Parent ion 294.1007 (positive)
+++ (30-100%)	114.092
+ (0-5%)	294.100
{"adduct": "[M+H]+", "formula": "C14H16ClN3O2", "rdbe": "8", "smiles": "CC1CN(Cc2nnc(-c3ccc(Cl)cc3)o2)CCO1", "instrument": "Bruker timsTOF Pro 2", "collision_energy": "20 eV", "ccs": "172.5"}
